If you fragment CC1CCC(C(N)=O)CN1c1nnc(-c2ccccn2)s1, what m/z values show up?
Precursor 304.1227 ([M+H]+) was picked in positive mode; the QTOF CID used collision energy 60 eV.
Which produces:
[77.0263, 5] = C5H3N+
[77.0392, 18] = C6H5+
[78.0342, 87] = C5H4N+
[79.0545, 63] = C6H7+
[80.0491, 10] = C5H6N+
[81.0700, 43] = C6H9+
[93.0578, 6] = C6H7N+
[104.0376, 70]
[105.0453, 100] = C6H5N2+
[122.0066, 10]
[123.0149, 8]
[124.0226, 20]
[133.0643, 5]
[137.0167, 7] = C6H5N2S+
[162.0131, 40] = C7H4N3S+
[179.0387, 8] = C7H7N4S+
[180.0239, 19] = C7H6N3OS+
[191.0389, 28] = C8H7N4S+
[205.0179, 6]
[205.0547, 5] = C9H9N4S+
